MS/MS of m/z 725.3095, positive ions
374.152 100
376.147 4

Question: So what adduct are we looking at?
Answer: [2M+Na]+
Question: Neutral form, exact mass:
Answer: 351.1617
Question: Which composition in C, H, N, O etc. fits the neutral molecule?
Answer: C17H25N3O3S
Question: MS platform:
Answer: Bruker timsTOF Pro 2
Question: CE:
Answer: 20/40/60 eV combined
Question: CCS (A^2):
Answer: 252.8
